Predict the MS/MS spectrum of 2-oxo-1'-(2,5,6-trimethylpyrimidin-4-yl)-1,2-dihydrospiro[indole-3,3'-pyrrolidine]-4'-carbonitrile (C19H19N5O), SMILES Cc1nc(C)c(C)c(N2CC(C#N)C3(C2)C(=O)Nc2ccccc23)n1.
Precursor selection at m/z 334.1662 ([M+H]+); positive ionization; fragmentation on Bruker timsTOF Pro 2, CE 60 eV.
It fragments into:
80.0501	22	C5H6N+
107.0610	17	C6H7N2+
109.0768	21	C6H9N2+
116.0500	10	C8H6N+
117.0581	10	C8H7N+
121.0769	32	C7H9N2+
122.0843	39	C7H10N2+
128.0502	100	C9H6N+
130.0659	18	C9H8N+
133.0640	18	C9H9O+
140.0501	11	C10H6N+
148.0877	42	C8H10N3+
150.1032	51	C8H12N3+
160.0876	12	C9H10N3+
162.1031	39	C9H12N3+
169.0767	10	C11H9N2+
179.0611	10	C12H7N2+
236.1189	18	C15H14N3+
237.1151	12	C14H13N4+
251.1300	21	C15H15N4+
CCS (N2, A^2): 183.7
